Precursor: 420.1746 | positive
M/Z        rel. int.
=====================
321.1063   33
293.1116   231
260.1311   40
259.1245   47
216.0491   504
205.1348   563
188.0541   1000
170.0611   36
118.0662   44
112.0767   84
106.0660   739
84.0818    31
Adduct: [M+H]+. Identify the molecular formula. C24H25N3O2S. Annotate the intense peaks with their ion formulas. 293.1116 C18H17N2S+, 216.0491 C12H10NOS+, 205.1348 C12H17N2O+, 188.0541 C11H10NS+, 170.0611 C11H8NO+, 118.0662 C8H8N+, 112.0767 C6H10NO+, 106.0660 C7H8N+. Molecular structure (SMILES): Cc1cccc(-c2nc(CC(=O)Nc3cccc(CN4CCCCC4=O)c3)cs2)c1. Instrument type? Bruker timsTOF Pro 2. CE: 40 eV. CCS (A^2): 198.7.
